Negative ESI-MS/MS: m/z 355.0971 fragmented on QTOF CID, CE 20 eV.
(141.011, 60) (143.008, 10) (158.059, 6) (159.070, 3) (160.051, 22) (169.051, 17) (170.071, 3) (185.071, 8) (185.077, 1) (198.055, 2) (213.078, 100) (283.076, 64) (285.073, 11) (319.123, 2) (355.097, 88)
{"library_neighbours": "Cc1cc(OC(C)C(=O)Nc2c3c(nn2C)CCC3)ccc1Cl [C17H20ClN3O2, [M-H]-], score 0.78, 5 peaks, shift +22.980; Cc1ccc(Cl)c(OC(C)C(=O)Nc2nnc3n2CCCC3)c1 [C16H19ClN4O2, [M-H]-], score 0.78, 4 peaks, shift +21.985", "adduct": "[M-H]-", "candidate_formulas": "C18H17ClN4O2 (+1.0 ppm), C24H17FS (+2.5 ppm), C10H20F4N2O5S (+4.1 ppm), C16H21O7P (+5.3 ppm), C12H19ClF2N4O4 (-5.4 ppm); 110 CHNOPSFCl formulas within 10 ppm", "formula": "C18H17ClN4O2", "precursor_ion": "C18H16ClN4O2-", "fragments": "283.076 C15H12ClN4-, 213.078 C11H9N4O-, 169.051 C9H5N4-, 158.059 C10H8NO-, 141.011 C7H6ClO-", "smiles": "Cc1ccc(Cl)c(OC(C)C(=O)Nc2ccc(-c3nnc[nH]3)cc2)c1"}
